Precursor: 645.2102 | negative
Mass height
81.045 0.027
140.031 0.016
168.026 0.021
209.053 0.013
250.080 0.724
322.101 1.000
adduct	[2M-H]-
formula	C15H15F2N3O3
precursor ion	C30H29F4N6O6-
fragments	322.101 C15H14F2N3O3-, 250.080 C12H10F2N3O-
smiles	Cn1cc(C(=O)N(CCC(=O)O)Cc2ccc(F)c(F)c2)cn1
name	3-{N-[(3,4-difluorophenyl)methyl]-1-(1-methyl-1H-pyrazol-4-yl)formamido}propanoic acid
instrument	Bruker timsTOF Pro 2
collision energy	20/40/60 eV combined
ccs	244.9
